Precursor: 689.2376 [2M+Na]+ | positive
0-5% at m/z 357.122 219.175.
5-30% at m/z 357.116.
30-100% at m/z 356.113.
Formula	C17H20ClN3O2
Instrument	Bruker timsTOF Pro 2
Collision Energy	stepped 20/40/60 eV
Ccs	264.9
